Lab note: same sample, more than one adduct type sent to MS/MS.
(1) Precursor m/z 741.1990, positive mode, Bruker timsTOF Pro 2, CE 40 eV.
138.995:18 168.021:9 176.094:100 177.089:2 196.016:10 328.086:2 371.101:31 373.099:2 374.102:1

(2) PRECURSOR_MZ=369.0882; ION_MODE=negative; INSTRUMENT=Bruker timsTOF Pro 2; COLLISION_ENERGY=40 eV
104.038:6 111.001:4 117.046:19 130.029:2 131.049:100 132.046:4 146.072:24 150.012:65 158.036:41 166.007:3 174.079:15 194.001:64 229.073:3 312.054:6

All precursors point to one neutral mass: 370.0959 from 741.1990 as [2M+H]+, 370.0955 from 369.0882 as [M-H]-.
What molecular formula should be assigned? C17H15ClN6O2
Which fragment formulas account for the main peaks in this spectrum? from the [2M+H]+ precursor, 371.101 C17H16ClN6O2+, 196.016 C9H7ClNO2+, 176.094 C8H10N5+, 168.021 C8H7ClNO+, 138.995 C7H4ClO+
Identify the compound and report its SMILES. Cn1nnnc1-c1cccc(NC(=O)CNC(=O)c2cccc(Cl)c2)c1
Any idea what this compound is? 2-[(3-chlorophenyl)formamido]-N-[3-(1-methyl-1H-1,2,3,4-tetrazol-5-yl)phenyl]acetamide
